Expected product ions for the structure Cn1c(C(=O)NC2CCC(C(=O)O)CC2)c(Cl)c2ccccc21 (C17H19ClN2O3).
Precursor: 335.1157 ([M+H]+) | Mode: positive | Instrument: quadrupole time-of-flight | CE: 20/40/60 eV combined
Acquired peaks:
{(79.055,0.05) C6H7+, (81.070,0.17) C6H9+, (123.000,0.33), (125.016,0.03), (131.074,0.09) C9H9N+, (164.027,0.17) C9H7ClN+, (166.043,0.14) C9H9ClN+, (192.022,1.00) C10H7ClNO+, (209.048,0.27) C10H10ClN2O+, (289.111,0.06) C16H18ClN2O+, (335.116,0.57) C17H20ClN2O3+}
